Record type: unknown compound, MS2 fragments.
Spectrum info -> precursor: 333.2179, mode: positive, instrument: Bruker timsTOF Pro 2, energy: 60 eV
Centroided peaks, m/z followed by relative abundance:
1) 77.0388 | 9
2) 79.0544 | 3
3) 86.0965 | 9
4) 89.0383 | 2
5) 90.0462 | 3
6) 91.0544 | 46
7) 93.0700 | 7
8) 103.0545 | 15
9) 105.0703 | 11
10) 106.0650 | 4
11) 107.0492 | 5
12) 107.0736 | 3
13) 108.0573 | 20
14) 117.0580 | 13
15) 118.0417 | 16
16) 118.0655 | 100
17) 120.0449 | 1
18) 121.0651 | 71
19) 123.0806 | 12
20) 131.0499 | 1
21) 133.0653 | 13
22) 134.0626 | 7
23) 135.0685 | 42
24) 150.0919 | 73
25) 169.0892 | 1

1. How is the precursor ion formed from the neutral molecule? [M+H]+
2. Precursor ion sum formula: C19H29N2O3+
3. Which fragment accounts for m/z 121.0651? C8H9O+
4. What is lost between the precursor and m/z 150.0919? C10H17NO2
5. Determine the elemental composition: C19H28N2O3
6. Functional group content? amide, alcohol, methoxy, tertiary amine, benzene ring, piperidine
7. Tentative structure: COc1ccccc1C(CNC(=O)C1(O)CCC1)N1CCCCC1
8. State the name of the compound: 1-hydroxy-N-[2-(2-methoxyphenyl)-2-(piperidin-1-yl)ethyl]cyclobutane-1-carboxamide
